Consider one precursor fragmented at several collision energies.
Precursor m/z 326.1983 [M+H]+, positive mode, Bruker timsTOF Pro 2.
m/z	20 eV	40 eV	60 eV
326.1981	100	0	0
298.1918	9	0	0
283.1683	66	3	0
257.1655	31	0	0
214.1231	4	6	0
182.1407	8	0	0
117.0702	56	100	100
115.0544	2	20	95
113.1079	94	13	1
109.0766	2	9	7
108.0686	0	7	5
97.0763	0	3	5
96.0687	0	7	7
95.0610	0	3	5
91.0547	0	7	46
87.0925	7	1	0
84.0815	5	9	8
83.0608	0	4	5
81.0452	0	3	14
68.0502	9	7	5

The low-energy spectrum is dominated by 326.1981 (C18H24N5O+), the high-energy spectrum by 117.0702 (C9H9+).
1. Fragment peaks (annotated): 257.1655 C16H21N2O+; 117.0702 C9H9+; 115.0544 C9H7+; 113.1079 C6H13N2+; 91.0547 C7H7+; 81.0452 C4H5N2+
2. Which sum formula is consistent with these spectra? C18H23N5O
3. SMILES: C1c2ccccc2CC1C(=O)N1CC(N(C)C)C(n2ccnn2)C1
